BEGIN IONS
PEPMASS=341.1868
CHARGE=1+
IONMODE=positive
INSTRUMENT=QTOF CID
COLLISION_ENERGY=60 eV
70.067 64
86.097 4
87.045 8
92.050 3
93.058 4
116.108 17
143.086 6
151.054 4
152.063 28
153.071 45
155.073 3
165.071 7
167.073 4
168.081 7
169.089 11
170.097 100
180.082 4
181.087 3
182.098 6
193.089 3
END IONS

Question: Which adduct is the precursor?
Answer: [M+H]+
Question: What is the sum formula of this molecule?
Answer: C20H24N2O3
Question: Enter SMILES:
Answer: CCOC(=O)C(C)(C)NCC(=O)Nc1ccccc1-c1ccccc1
